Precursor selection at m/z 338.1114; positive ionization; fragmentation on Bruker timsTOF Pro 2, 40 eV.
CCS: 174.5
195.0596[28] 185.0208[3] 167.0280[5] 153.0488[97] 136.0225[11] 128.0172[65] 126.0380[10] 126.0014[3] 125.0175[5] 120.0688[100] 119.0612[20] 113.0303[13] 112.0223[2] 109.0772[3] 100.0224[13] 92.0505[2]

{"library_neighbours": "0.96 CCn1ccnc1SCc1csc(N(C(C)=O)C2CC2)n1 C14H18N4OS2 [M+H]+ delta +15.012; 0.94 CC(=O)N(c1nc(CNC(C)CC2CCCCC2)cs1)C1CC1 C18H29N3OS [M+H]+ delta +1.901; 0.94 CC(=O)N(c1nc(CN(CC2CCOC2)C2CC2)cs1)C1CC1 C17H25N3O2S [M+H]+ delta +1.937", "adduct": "[M+H]+", "formula": "C14H19N5OS2", "fragments": "195.0596 C9H11N2OS+; 153.0488 C7H9N2S+; 100.0224 C4H6NS+", "smiles": "CC(=O)N(c1nc(CSc2nncn2C(C)C)cs1)C1CC1"}
